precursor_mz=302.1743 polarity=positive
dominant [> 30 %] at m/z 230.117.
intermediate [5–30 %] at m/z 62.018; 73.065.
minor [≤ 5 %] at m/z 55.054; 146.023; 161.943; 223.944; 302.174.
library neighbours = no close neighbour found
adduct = [M+H]+
formula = C13H24ClN5O
precursor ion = C13H25ClN5O+
class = Aminotriazines
smiles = CCCCCCNc1nc(Cl)nc(NC(C)(C)CO)n1
instrument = Orbitrap ID-X
collision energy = NCE 30
